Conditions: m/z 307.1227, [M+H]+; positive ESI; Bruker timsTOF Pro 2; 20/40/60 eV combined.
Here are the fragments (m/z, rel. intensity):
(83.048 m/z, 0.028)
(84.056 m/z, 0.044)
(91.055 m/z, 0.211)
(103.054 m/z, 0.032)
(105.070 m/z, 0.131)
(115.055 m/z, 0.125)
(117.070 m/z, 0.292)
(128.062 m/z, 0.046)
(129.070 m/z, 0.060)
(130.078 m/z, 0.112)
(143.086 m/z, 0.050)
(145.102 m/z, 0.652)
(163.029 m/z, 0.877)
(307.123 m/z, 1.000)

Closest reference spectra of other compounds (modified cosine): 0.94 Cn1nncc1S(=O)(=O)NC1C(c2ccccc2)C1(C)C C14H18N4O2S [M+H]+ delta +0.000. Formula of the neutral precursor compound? C14H18N4O2S. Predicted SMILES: Cn1nncc1S(=O)(=O)NCC1CCCc2ccccc21.
